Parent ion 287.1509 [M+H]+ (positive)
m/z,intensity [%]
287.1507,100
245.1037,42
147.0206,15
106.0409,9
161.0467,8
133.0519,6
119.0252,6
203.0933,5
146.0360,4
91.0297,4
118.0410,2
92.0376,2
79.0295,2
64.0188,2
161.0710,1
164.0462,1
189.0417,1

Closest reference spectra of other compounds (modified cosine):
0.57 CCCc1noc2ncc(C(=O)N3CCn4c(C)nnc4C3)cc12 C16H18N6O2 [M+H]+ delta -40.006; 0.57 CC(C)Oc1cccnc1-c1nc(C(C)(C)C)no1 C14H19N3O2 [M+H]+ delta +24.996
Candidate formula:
C15H18N4O2
Determine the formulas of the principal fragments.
245.1037 C12H13N4O2+; 203.0933 C10H11N4O+; 161.0467 C7H5N4O+; 119.0252 C6H3N2O+; 91.0297 C5H3N2+
What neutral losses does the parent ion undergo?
C3H6 (propene) to 245.1037
What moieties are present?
pyridine
Can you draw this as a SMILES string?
c1(-c2nnc(C(C)CC)o2)cnc2onc(C(C)C)c2c1
Instrument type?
Bruker timsTOF Pro 2
Energy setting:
20/40/60 eV combined
CCS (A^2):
175.3
